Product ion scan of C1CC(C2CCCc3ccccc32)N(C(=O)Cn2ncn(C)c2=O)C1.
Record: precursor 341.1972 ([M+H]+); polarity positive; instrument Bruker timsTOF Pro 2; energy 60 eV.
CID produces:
major (over 30%): m/z 112.051 [C4H6N3O+], 128.063 [C10H8+], 131.086 [C10H11+], 91.055 [C7H7+], 129.070 [C10H9+], 117.071 [C9H9+], 115.055 [C9H7+]
moderate (5 to 30%): m/z 127.055 [C10H7+], 116.062 [C9H8+], 143.086 [C11H11+], 141.071 [C11H9+], 155.086 [C12H11+]
minor (up to 5%): m/z 165.071, 157.101 [C12H13+]
